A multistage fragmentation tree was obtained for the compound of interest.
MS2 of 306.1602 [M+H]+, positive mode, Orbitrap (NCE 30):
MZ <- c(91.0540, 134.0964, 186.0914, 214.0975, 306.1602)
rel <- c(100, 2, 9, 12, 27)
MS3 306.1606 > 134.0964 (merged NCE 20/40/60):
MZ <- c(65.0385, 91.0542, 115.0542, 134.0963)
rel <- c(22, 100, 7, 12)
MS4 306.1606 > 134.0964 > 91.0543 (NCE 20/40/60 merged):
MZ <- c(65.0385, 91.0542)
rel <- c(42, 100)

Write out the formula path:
C19H20N3O+ -(C10H8N2O)-> C9H12N+ -(C2H5N)-> C7H7+
{"formula": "C19H19N3O", "smiles": "CN(Cc1ccccc1)Cc1cc(=O)nc(-c2ccccc2)[nH]1"}
